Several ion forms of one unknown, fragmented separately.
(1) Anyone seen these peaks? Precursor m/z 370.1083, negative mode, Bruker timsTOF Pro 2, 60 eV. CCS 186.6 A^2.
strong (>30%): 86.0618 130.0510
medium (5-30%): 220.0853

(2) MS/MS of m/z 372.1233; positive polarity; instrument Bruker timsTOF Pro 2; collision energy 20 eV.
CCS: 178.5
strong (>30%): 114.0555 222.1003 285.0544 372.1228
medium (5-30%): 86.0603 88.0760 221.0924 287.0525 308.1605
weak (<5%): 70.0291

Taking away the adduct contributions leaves 371.1156 from 370.1083 as [M-H]-; 371.1160 from 372.1233 as [M+H]+.
formula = C15H21N3O6S
fragments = from the [M+H]+ precursor, 285.0544 C11H13N2O5S+; 221.0924 C11H13N2O3+; 114.0555 C5H8NO2+; 88.0760 C4H10NO+; 86.0603 C4H8NO+
smiles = O=C(Oc1cccc(NS(=O)(=O)N2CCOCC2)c1)N1CCOCC1
